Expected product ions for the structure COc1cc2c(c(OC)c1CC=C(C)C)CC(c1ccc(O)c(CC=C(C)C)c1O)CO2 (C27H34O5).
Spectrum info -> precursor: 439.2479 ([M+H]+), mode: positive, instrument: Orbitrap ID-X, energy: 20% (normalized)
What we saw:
167.0704,93(C9H11O3+)  179.0705,24(C10H11O3+)  191.1068,82(C12H15O2+)  235.1332,43(C14H19O3+)  315.1230,84(C18H19O5+)  327.1227,27(C19H19O5+)  371.1853,100(C22H27O5+)  383.1854,65(C23H27O5+)
